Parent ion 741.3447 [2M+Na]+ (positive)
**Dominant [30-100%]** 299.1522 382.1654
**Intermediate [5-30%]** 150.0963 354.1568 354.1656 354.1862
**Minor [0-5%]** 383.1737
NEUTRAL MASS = 359.1758
FORMULA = C18H22FN5O2
INSTRUMENT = Bruker timsTOF Pro 2
COLLISION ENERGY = 60 eV
CCS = 259.6
